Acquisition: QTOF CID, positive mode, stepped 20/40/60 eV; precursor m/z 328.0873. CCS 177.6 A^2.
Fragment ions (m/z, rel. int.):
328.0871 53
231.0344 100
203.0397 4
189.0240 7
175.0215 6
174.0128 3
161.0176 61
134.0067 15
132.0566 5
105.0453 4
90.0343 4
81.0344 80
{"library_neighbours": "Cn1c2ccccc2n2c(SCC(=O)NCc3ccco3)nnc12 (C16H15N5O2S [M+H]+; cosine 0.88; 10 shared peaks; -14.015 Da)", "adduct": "[M+H]+", "candidate_formulas": "C15H13N5O2S (+3.1 ppm), C8H16F3NO9 (+7.1 ppm), C8H15F5N3O3P (+8.9 ppm), C14H18Cl2F3N (+9.7 ppm); 73 CHNOPSFCl formulas within 10 ppm", "formula": "C15H13N5O2S", "precursor_ion": "C15H14N5O2S+", "fragments": "231.0344 C10H7N4OS+, 189.0240 C8H5N4S+, 81.0344 C5H5O+", "smiles": "O=C(CSc1nnc2[nH]c3ccccc3n12)NCc1ccco1"}
